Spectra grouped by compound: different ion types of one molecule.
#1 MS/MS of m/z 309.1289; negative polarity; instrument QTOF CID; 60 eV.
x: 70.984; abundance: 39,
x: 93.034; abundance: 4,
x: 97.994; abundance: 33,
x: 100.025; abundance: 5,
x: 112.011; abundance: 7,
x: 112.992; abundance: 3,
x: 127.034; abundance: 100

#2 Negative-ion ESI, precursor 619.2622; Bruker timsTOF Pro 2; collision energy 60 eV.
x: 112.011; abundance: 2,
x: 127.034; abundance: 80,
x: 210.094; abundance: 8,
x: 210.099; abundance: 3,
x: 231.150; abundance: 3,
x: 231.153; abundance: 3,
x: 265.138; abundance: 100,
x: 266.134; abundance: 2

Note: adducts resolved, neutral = 310.1362 from 309.1289 as [M-H]-, 310.1347 from 619.2622 as [2M-H]-.
FORMULA	C15H22N2O3S
FRAGMENTS	from the [2M-H]- precursor, 265.138 C14H21N2OS-; 127.034 C5H7N2S-
SMILES	Cc1sc(CNC(=O)CC2CCCC(C)C2)nc1C(=O)O
